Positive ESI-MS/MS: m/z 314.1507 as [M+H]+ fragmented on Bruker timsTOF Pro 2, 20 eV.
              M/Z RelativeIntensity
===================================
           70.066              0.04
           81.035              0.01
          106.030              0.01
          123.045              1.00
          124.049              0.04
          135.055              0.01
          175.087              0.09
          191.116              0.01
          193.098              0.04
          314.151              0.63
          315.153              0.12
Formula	C17H19N3O3
Precursor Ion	C17H20N3O3+
Fragments	193.098 C10H13N2O2+; 175.087 C10H11N2O+; 123.045 C7H7O2+; 70.066 C4H8N+
Smiles	Cc1cc(C(=O)NC2CCN(C(=O)c3ccccn3)C2)c(C)o1
Name	2,5-dimethyl-N-[1-(pyridine-2-carbonyl)pyrrolidin-3-yl]furan-3-carboxamide
